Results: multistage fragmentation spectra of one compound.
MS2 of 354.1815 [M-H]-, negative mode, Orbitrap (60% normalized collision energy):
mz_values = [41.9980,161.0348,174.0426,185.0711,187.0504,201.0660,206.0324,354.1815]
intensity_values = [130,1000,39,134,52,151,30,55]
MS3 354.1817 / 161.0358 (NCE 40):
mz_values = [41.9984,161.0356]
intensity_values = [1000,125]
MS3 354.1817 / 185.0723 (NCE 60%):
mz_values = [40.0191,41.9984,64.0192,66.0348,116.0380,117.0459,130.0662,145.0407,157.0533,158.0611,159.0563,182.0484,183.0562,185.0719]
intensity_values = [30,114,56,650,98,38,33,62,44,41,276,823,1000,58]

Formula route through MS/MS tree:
C20H24N3O3-, minus C12H19NO gives C8H5N2O2-
C20H24N3O3-, minus C9H15NO2 gives C11H9N2O-
Formula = C20H25N3O3
Smiles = O=C(CCCn1c(=O)[nH]c2ccccc2c1=O)NCCC1=CCCCC1
